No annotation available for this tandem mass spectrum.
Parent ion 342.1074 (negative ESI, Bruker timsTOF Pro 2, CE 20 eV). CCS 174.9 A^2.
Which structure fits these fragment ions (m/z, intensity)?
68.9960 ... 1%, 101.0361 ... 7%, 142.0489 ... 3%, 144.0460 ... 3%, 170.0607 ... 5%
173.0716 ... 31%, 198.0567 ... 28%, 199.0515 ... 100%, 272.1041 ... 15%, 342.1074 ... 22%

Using [M-H]-, the arithmetic 342.1074 + 1.0073 gives 343.1147 Da for M.
71 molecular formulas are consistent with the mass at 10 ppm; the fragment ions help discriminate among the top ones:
C15H16F3N3O3 +0.9 ppm, 100%
C8H16F3N9OS -1.1 ppm, 100%
C9H17F3N7O2P +3.9 ppm, 100%
C8H13F4N9O2 +5.4 ppm, 100%
Both C15H16F3N3O3 and C8H13F4N9O2 account for the product ions equally. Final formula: C15H16F3N3O3 (+0.9 ppm, RDBE 8).
Given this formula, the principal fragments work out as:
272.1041 C14H14N3O3-, loss of CHF3
199.0515 C11H7N2O2-, loss of C4H8F3NO
173.0716 C10H9N2O-, loss of C5H6F3NO2
142.0489 C4H7F3NO-, loss of C11H8N2O2
Fragment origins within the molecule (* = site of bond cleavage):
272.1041 *C(O)CN(C)C(=O)NCc1cc(=O)[nH]c2ccccc12
199.0515 *C(=O)NCc1cc(=O)[nH]c2ccccc12
173.0716 *NCc1cc(=O)[nH]c2ccccc12
142.0489 *N(C)CC(O)C(F)(F)F
All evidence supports C15H16F3N3O3 with the connectivity CN(CC(O)C(F)(F)F)C(=O)NCc1cc(=O)[nH]c2ccccc12.
